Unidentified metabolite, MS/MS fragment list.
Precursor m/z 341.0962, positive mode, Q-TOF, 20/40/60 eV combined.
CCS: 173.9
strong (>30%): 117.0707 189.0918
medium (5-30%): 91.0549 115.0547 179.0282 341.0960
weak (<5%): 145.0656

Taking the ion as [M+H]+, the neutral mass is 341.0962 - 1.0073 = 340.0889 Da.
Formula: C18H16N2O3S, +2.2 ppm, RDBE 12 (one of 97 candidates at 10 ppm).
Fragments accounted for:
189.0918 C12H13O2+, loss of C6H4N2OS
179.0282 C8H7N2OS+, loss of C10H10O2
145.0656 C10H9O+, loss of C8H8N2O2S
117.0707 C9H9+, loss of C9H8N2O3S
115.0547 C9H7+, loss of C9H10N2O3S
91.0549 C7H7+, loss of C11H10N2O3S
Fragment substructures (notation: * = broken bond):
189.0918 *CCOC(=O)C1(c2ccccc2)CC1
179.0282 *CCn1cnc2ccsc2c1=O
145.0656 *C(=O)C1(c2ccccc2)CC1
117.0707 *C1(c2ccccc2)CC1
Compound: 2-{4-oxo-3H,4H-thieno[3,2-d]pyrimidin-3-yl}ethyl 1-phenylcyclopropane-1-carboxylate. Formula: C18H16N2O3S. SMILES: O=C(OCCn1cnc2ccsc2c1=O)C1(c2ccccc2)CC1.
Be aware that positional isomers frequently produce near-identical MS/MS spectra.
